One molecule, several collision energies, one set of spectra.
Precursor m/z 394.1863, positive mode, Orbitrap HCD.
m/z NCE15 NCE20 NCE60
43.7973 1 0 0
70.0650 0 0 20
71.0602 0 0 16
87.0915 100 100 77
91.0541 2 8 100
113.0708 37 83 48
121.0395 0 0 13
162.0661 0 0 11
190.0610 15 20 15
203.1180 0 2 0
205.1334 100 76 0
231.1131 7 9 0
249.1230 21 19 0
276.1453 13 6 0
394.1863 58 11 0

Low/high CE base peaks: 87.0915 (C4H11N2+) / 91.0541 (C7H7+).
{"adduct": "[M+H]+", "fragments": "276.1453 C13H18N5O2+, 205.1334 C12H17N2O+, 190.0610 C9H8N3O2+, 162.0661 C8H8N3O+, 121.0395 C6H5N2O+, 113.0708 C5H9N2O+, 91.0541 C7H7+, 87.0915 C4H11N2+", "formula": "C21H23N5O3", "smiles": "Cn1cc(NC(=O)N2CCN(C(=O)Cc3ccccc3)CC2)c(-c2ccco2)n1"}
